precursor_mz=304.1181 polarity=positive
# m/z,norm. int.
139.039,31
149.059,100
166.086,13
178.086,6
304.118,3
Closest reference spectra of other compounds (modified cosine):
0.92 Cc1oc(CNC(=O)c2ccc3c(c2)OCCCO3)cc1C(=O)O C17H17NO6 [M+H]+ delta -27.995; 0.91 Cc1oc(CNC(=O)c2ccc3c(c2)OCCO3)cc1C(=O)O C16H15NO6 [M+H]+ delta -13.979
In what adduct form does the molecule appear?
[M+H]+
Elemental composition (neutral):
C16H17NO5
What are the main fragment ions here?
166.086 C9H12NO2+, 149.059 C9H9O2+, 139.039 C7H7O3+
SMILES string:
COc1ccc(C)cc1C(=O)NCc1cc(C(=O)O)c(C)o1
Instrument:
Orbitrap ID-X
Collision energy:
NCE 15
